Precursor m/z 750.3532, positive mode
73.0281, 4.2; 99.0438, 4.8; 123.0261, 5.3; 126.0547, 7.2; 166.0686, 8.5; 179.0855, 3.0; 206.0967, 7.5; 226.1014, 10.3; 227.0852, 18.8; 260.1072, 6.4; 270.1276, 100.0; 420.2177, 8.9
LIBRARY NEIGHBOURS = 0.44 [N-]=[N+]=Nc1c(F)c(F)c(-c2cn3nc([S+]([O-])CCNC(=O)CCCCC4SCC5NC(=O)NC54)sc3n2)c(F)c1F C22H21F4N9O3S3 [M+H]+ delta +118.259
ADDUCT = [M+H]+
FORMULA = C39H51N5O8S
SMILES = O=C(CCCCC1SCC2NC(=O)NC21)NCCOCCOCCOCCOCCC(=O)NCCC(=O)N1Cc2ccccc2C#Cc2ccccc21
NAME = DBCO-PEG4-Biotin
INSTRUMENT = Orbitrap ID-X
COLLISION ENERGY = NCE 20/30/60 merged
